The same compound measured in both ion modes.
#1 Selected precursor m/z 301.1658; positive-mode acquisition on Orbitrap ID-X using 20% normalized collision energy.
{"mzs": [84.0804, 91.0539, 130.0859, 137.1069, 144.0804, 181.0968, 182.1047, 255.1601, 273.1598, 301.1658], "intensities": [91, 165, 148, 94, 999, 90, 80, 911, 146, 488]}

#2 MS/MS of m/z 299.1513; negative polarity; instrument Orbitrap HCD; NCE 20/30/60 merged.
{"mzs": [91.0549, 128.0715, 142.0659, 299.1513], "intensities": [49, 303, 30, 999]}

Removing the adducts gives 300.1585 from 301.1658 as [M+H]+, 300.1586 from 299.1513 as [M-H]-.
1. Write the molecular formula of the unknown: C16H20N4O2
2. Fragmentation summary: from the [M-H]- precursor, 128.0715 C6H10NO2-, 91.0549 C7H7-
3. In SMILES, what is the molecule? O=C(O)C1CCCCN1Cc1cn(Cc2ccccc2)nn1
